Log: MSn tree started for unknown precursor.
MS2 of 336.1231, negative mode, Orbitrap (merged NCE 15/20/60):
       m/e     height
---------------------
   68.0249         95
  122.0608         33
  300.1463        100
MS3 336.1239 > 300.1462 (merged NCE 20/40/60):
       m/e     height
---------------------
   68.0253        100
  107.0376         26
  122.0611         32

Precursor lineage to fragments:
C15H19ClN5O2- -(ClH)-> C15H18N5O2-
Identify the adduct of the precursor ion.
[M+Cl]-
Top-ranked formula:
C15H19N5O2
Candidate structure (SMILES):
COc1cccc(NC(=O)N2CCCC2Cn2cncn2)c1
